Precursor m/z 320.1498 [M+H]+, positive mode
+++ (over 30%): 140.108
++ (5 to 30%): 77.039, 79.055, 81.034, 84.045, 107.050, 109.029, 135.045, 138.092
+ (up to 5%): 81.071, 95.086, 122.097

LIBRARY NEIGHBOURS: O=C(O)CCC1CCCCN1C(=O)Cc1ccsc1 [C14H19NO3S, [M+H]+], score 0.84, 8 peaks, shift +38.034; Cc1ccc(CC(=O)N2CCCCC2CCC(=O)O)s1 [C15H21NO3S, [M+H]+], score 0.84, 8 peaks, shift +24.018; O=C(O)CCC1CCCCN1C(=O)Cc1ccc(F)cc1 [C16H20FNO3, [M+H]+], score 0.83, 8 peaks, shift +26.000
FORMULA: C17H21NO5
FRAGMENTS: 140.108 C8H14NO+; 138.092 C8H12NO+; 135.045 C8H7O2+; 109.029 C6H5O2+; 107.050 C7H7O+; 84.045 C4H6NO+; 79.055 C6H7+; 77.039 C6H5+
GROUPS: carboxylic acid; amide; benzene ring; piperidine
SMILES: O=C(O)CCC1CCCCN1C(=O)C1COc2ccccc2O1
NAME: 3-[1-(2,3-dihydro-1,4-benzodioxine-2-carbonyl)piperidin-2-yl]propanoic acid
INSTRUMENT: Bruker timsTOF Pro 2
COLLISION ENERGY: 60 eV
CCS: 169.4
